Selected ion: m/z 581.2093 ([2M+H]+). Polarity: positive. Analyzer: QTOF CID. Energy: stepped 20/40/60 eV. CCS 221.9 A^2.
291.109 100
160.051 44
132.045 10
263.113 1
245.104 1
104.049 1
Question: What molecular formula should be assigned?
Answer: C13H14N4O4
Question: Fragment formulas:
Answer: 291.109 C13H15N4O4+, 160.051 C8H6N3O+
Question: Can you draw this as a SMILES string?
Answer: Cn1nnc2cc(C(=O)N3CCOC(C(=O)O)C3)ccc21
